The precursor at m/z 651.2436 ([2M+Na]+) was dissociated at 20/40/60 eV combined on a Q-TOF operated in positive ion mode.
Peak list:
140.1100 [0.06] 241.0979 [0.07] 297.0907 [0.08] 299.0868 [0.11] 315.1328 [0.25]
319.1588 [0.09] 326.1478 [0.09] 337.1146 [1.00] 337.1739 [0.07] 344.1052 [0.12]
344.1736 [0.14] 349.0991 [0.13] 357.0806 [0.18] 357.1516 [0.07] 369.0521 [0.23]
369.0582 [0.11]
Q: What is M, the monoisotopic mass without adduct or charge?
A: 314.1267
Q: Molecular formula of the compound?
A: C17H18N2O4
Q: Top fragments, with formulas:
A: 241.0979 C14H13N2O2+
Q: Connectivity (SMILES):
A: CC(Cc1ccc(NC(=O)c2cc(C3CC3)no2)cc1)C(=O)O
